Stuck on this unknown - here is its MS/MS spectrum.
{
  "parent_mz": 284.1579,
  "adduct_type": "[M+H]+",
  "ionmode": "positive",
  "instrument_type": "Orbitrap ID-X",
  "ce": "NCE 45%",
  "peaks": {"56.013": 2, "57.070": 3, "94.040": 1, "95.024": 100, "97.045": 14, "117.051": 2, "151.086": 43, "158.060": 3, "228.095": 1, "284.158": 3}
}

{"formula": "C14H19F2N3O", "smiles": "CC(C)Cn1cc(C(=O)N2CC3(C2)CC(F)(F)C3)cn1"}
